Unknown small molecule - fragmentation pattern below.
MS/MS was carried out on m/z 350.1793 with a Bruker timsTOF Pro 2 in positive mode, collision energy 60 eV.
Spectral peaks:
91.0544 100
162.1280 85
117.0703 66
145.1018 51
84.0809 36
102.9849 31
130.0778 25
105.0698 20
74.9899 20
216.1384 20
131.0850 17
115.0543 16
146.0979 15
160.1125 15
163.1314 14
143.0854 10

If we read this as [M+H]+, the neutral should be 350.1793 - 1.0073 = 349.1720 Da.
Mass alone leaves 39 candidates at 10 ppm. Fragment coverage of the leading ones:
C19H27NO3S +2.5 ppm, 95%
C13H28N5O2PS +5.4 ppm, 92%
C12H24FN7O2S +6.9 ppm, 95%
Parsimony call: C19H27NO3S (+2.5 ppm, RDBE 7) beats C12H24FN7O2S, which covers the fragments equally but needs more heteroatom kinds.
Which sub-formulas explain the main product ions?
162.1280 C11H16N+, loss of C8H12O3S
145.1018 C11H13+, loss of C8H15NO3S
117.0703 C9H9+, loss of C10H19NO3S
91.0544 C7H7+, loss of C12H21NO3S; benzyl/tropylium
84.0809 C5H10N+, loss of C14H18O3S; tetrahydropyridinium (piperidine type)
Record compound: 3-(cyclopentanesulfonyl)-1-(4-phenylpiperidin-1-yl)propan-1-one [C19H27NO3S] O=C(CCS(=O)(=O)C1CCCC1)N1CCC(c2ccccc2)CC1
